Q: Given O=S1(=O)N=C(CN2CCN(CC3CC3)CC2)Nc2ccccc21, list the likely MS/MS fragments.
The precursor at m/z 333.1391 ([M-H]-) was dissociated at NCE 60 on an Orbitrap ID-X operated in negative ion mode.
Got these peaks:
107.0375:54 130.0534:212 132.0327:57 194.0154:999 195.0233:54 222.0342:227 333.1397:89
